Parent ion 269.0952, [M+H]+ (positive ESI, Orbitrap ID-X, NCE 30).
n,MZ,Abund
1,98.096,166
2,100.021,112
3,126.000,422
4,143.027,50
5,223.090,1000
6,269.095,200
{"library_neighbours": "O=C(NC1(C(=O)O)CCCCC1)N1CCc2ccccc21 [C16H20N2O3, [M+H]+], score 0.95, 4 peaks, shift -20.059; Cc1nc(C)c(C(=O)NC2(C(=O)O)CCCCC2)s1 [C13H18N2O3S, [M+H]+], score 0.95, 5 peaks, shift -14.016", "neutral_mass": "268.0882", "formula": "C12H16N2O3S", "fragments": "223.090 C11H15N2OS+; 126.000 C5H4NOS+; 98.096 C6H12N+", "smiles": "C1CCCC(NC(=O)c2scnc2C)(C(=O)O)C1"}
